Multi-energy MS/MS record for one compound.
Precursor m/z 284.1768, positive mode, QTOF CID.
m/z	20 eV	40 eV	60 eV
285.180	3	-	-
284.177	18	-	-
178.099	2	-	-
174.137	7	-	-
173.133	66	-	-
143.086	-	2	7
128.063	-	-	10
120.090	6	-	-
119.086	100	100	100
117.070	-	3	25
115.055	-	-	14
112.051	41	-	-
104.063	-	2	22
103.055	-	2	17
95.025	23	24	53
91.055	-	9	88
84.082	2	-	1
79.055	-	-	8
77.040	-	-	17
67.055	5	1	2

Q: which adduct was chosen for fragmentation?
[M+H]+
Can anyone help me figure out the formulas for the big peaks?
173.133 C13H17+, 119.086 C9H11+, 117.070 C9H9+, 115.055 C9H7+, 112.051 C4H6N3O+, 104.063 C8H8+, 103.055 C8H7+, 95.025 C4H3N2O+
Determine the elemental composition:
C17H21N3O
Give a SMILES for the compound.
Cc1ccc(C2(CNC(=O)c3cc[nH]n3)CCC2)cc1C
